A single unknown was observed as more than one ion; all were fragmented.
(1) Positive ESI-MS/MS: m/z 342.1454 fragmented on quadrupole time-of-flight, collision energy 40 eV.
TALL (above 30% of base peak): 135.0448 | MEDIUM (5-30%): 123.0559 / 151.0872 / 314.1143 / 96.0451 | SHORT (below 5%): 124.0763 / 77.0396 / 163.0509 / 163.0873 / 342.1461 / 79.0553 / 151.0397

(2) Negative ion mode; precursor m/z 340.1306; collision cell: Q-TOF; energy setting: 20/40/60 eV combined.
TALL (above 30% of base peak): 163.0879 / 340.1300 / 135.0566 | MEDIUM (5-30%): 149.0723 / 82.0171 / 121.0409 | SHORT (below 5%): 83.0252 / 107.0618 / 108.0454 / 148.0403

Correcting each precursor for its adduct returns 341.1381 from 342.1454 as [M+H]+; 341.1379 from 340.1306 as [M-H]-.
{"formula": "C18H19N3O4", "fragments": "from the [M-H]- precursor, 163.0879 C9H11N2O-, 149.0723 C8H9N2O-, 135.0566 C7H7N2O-, 121.0409 C6H5N2O-", "smiles": "O=C(Cn1cnc(C2CCC2)cc1=O)NCc1ccc2c(c1)OCO2"}
